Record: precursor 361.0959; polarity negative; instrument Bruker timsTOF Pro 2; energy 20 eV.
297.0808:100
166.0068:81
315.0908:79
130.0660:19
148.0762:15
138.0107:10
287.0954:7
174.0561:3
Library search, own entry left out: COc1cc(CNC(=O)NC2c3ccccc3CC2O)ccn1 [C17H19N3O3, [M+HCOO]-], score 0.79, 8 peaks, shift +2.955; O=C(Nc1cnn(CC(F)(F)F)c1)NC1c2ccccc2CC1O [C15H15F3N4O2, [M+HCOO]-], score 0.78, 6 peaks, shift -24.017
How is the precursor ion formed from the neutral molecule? [M+HCOO]-
Neutral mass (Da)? 316.0979
Candidate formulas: C17H17ClN2O2 (-0.5 ppm), C13H18FN2O4P (-3.6 ppm), C10H14ClFN8O (+4.4 ppm), C10H11F3N8O (-9.8 ppm); 60 CHNOPSFCl formulas within 10 ppm
Elemental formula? C17H17ClN2O2
Main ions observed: 315.0908 C17H16ClN2O2-, 297.0808 C17H14ClN2O-, 166.0068 C8H5ClNO-, 148.0762 C9H10NO-, 130.0660 C9H8N-
Structural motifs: alcohol; urea; benzene ring; aryl chloride
Can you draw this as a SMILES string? O=C(NCc1cccc(Cl)c1)NC1c2ccccc2CC1O
